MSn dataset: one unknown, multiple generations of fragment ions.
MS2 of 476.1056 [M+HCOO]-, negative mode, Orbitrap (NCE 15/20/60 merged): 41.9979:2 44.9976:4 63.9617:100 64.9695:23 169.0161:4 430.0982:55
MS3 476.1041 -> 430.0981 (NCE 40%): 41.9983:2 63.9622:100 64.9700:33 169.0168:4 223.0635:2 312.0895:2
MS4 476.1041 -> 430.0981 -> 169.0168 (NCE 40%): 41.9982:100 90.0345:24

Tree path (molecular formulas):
C22H23ClN3O5S- -(CH2O2)-> C21H21ClN3O3S- -(C14H15NO2S)-> C7H6ClN2O-
1. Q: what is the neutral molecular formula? C21H22ClN3O3S
2. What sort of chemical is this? Sulfanilides
3. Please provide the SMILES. O=C(NCCc1c[nH]c2ccccc12)c1ccc(Cl)c(N2CCCCS2(=O)=O)c1
